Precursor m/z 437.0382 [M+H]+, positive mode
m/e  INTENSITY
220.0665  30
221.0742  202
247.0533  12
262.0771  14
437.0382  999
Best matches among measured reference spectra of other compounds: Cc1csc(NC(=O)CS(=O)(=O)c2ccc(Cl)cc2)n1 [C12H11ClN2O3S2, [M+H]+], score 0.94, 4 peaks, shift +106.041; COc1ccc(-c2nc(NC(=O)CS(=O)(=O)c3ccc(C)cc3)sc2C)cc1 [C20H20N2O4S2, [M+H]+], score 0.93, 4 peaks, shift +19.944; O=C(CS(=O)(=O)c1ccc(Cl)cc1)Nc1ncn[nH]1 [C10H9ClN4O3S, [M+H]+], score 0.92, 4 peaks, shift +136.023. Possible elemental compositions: C14H18Cl2N6O2S2 (-0.1 ppm), C19H17ClN2O4S2 (-2.1 ppm), C18H11F6O4P (+2.3 ppm), C25H7ClF2N4 (-4.1 ppm), C15H13FO14 (+4.6 ppm); 191 CHNOPSFCl formulas within 5 ppm. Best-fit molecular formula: C19H17ClN2O4S2. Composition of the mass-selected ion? C19H18ClN2O4S2+. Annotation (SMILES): CCOc1ccc(-c2csc(NC(=O)CS(=O)(=O)c3ccc(Cl)cc3)n2)cc1. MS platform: Orbitrap ID-X. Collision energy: NCE 20%.
